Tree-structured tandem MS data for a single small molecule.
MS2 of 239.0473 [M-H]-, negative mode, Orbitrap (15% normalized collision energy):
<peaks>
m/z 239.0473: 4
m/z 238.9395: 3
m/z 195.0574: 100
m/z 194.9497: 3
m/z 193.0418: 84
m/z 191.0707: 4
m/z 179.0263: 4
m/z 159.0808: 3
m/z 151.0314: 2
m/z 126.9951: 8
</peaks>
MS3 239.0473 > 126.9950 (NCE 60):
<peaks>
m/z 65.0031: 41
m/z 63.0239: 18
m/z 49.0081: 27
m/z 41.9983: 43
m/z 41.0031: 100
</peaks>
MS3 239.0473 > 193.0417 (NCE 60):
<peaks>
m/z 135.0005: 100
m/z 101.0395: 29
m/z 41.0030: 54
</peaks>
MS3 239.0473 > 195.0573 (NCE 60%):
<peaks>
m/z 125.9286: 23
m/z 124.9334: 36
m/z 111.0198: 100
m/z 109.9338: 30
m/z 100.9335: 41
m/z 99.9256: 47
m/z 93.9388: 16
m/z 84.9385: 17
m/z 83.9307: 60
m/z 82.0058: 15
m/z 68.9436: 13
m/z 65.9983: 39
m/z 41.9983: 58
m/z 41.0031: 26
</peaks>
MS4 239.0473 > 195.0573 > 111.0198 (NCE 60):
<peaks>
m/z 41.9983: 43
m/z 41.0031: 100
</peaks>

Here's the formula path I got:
C12H12ClO3- -(CH2O2)-> C11H10ClO-
C12H12ClO3- -(CO2)-> C11H12ClO-
Question: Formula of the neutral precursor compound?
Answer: C12H13ClO3
Question: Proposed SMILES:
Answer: O=C(O)C1(c2ccc(Cl)cc2)CCOCC1
